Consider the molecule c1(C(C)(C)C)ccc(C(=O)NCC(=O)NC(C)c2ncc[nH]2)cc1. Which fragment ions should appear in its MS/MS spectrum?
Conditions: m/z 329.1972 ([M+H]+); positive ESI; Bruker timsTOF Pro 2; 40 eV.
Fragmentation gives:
(95.061,41) <C5H7N2+>, (105.071,3), (146.073,9), (161.097,100) <C11H13O+>
